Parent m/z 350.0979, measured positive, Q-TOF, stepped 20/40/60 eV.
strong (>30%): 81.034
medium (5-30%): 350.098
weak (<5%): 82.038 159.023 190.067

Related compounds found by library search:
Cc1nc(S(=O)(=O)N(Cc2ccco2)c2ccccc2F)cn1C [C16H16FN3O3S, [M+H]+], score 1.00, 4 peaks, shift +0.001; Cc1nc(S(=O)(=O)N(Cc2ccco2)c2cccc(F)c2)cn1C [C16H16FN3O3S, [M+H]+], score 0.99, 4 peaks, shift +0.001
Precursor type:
[M+H]+
Monoisotopic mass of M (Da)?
349.0896
Which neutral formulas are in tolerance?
C8H18ClF2N7O2S (+2.0 ppm), C16H16FN3O3S (+2.8 ppm), C8H12F5N7O3 (-4.5 ppm), C16H11N7O3 (-4.9 ppm); 98 CHNOPSFCl formulas within 10 ppm
Which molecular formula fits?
C16H16FN3O3S
Which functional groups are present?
aniline nitrogen, sulfonamide, benzene ring, furan, imidazole, aryl fluoride
Structure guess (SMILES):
Cc1nc(S(=O)(=O)N(Cc2ccco2)c2ccc(F)cc2)cn1C
